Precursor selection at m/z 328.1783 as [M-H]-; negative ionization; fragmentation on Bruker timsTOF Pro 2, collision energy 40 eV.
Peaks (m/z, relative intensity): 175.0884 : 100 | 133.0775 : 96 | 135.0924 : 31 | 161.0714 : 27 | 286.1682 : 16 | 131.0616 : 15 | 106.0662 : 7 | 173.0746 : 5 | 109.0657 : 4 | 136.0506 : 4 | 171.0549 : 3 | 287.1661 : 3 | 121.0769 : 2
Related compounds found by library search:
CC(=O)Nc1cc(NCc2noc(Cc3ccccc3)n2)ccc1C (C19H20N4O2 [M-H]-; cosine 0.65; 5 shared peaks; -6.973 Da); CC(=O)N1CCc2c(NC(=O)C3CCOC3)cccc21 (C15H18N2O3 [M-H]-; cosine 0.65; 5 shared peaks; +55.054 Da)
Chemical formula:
C17H23N5O2
Precursor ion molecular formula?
C17H22N5O2-
Record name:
2-[(5-acetamido-2-methylphenyl)amino]-N-(1,3,5-trimethyl-1H-pyrazol-4-yl)acetamide
Enter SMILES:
CC(=O)Nc1ccc(C)c(NCC(=O)Nc2c(C)nn(C)c2C)c1
